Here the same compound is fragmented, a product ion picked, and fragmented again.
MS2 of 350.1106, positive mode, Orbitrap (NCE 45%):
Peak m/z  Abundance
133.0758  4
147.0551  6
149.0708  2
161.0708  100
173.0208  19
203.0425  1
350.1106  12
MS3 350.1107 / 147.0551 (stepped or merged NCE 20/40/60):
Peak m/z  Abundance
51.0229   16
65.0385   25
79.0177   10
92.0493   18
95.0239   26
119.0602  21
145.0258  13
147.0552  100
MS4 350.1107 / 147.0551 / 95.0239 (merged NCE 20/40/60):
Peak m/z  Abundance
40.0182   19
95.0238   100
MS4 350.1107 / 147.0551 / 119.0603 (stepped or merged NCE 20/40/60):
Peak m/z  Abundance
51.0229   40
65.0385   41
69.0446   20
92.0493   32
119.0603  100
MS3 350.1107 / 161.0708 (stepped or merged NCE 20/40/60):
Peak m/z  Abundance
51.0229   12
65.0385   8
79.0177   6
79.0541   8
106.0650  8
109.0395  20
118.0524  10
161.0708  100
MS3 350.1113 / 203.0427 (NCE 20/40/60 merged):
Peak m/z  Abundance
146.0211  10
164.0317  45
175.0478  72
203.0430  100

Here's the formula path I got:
C17H15F3N3O2+, minus C9H8F3NO gives C8H7N2O+, minus C4H4 gives C4H3N2O+
C17H15F3N3O2+, minus C9H8F3NO gives C8H7N2O+, minus CO gives C7H7N2+
C17H15F3N3O2+, minus C8H6F3NO gives C9H9N2O+
What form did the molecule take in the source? [M+H]+
Composition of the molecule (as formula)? C17H14F3N3O2
Assigned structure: Cn1nccc1-c1ccc(CNC(=O)c2ccccc2C(F)(F)F)o1
